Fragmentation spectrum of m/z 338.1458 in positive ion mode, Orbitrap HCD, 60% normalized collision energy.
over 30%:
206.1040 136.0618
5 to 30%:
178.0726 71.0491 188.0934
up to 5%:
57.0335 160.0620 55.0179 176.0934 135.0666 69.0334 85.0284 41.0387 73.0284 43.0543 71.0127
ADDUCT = [M+H]+
FORMULA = C14H19N5O5
FRAGMENTS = 206.1040 C9H12N5O+; 188.0934 C9H10N5+; 178.0726 C7H8N5O+; 136.0618 C5H6N5+; 71.0491 C4H7O+
NEUTRAL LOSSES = C5H8O4 (an anhydropentose) to 206.1040
CLASS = Nucleosides, nucleotides, and analogues / Purine nucleosides
SMILES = OCC1OC(n2cnc3c(NC4CCOC4)ncnc32)C(O)C1O
NAME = Tecadenoson
